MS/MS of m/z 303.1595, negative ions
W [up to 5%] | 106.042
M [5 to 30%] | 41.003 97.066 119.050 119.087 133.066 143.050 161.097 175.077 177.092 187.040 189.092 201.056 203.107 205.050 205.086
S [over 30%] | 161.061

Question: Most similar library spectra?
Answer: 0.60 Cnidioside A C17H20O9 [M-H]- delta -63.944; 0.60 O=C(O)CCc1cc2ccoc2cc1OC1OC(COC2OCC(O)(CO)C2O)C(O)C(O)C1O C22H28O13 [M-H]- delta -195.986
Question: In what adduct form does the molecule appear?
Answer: [M-H]-
Question: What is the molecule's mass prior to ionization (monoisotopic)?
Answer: 304.1675
Question: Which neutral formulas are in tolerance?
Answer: C8H22F2N6O4 (-0.9 ppm), C16H26F2OS (-1.5 ppm), C18H24O4 (-2.2 ppm); 10 CHNOPSFCl formulas within 5 ppm
Question: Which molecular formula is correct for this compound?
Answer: C18H24O4
Question: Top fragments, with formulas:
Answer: 205.050 C11H9O4-; 201.056 C12H9O3-; 175.077 C11H11O2-; 161.061 C10H9O2-; 41.003 C2HO-
Question: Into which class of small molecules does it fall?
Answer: Benzene and substituted derivatives / Benzoic acids and derivatives
Question: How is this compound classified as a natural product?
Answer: Shikimates and Phenylpropanoids > Coumarins > Isocoumarins
Question: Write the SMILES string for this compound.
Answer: CC=CCCC1Cc2cc(O)c(CCCC)c(O)c2C(=O)O1
Question: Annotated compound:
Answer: (R)-7-butyl-6,8-dihydroxy-3-[(3E)-pent-3-en-1-yl]-3,4-dihydroisochromen-1-one
Question: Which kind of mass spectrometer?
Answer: Orbitrap ID-X
Question: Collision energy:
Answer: NCE 60%
